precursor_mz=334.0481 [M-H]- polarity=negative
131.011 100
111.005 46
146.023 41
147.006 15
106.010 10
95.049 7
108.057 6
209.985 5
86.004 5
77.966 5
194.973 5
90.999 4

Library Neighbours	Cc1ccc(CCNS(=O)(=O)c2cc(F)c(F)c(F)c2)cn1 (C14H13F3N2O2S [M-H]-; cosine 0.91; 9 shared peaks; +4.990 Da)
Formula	C12H12F3N3O3S
Groups	alcohol; sulfonamide; benzene ring; pyrazole; aryl fluoride
Smiles	Cc1cc(NS(=O)(=O)c2cc(F)c(F)c(F)c2)nn1CCO
Instrument	Bruker timsTOF Pro 2
Collision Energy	60 eV
Ccs	168.7
